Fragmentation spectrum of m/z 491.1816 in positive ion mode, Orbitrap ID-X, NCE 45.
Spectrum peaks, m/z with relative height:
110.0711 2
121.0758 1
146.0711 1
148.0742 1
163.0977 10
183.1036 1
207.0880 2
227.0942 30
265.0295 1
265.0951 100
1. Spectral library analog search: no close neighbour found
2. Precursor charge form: [M+H]+
3. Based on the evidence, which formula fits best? C23H22F4N6O2
4. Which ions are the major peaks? 265.0951 C14H12F3N2+, 227.0942 C9H12FN4O2+, 163.0977 C8H11N4+
5. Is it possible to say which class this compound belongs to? Pyridines and derivatives / Bipyridines and oligopyridines
6. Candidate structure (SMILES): Cc1cc(C(C)Nc2nccc(N3C(=O)OCC3C(C)F)n2)ncc1-c1ccnc(C(F)(F)F)c1
